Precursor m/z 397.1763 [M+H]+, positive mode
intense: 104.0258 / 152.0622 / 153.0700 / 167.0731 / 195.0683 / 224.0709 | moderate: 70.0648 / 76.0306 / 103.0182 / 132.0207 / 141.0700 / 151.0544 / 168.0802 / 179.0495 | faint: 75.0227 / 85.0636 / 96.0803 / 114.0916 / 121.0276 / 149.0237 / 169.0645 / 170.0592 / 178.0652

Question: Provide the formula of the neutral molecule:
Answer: C22H24N2O5
Question: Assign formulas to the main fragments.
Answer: 224.0709 C14H10NO2+, 195.0683 C13H9NO+, 168.0802 C12H10N+, 167.0731 C12H9N+, 104.0258 C7H4O+
Question: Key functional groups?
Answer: carboxylic acid; amide; benzene ring
Question: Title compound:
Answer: 3-{N-[(oxolan-2-yl)methyl]-1-[4-(phenylcarbamoyl)phenyl]formamido}propanoic acid
Question: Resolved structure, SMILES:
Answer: O=C(O)CCN(CC1CCCO1)C(=O)c1ccc(C(=O)Nc2ccccc2)cc1
Question: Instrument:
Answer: Bruker timsTOF Pro 2
Question: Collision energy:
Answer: 60 eV
Question: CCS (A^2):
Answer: 204.9
